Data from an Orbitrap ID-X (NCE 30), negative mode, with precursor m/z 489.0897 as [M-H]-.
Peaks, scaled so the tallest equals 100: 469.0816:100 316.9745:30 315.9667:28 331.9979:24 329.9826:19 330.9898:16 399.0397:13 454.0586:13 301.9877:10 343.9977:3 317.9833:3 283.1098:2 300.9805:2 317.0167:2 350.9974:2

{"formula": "C23H21Cl2FN4O3", "smiles": "C=CC(=O)N1CCC(Oc2cc3c(Nc4ccc(Cl)c(Cl)c4F)ncnc3cc2OC)CC1", "name": "Poziotinib"}
